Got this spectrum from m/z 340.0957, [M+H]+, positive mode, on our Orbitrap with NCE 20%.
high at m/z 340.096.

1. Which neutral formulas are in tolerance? C17H14ClN5O (-0.8 ppm), C8H20Cl2FN5O4 (+2.3 ppm), C15H18FN3OS2 (+2.6 ppm), C9H20F3N3O3S2 (-4.1 ppm), C13H20F2NO3PS (+4.3 ppm); 43 CHNOPSFCl formulas within 5 ppm
2. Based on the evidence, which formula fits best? C17H14ClN5O
3. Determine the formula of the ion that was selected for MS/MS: C17H15ClN5O+
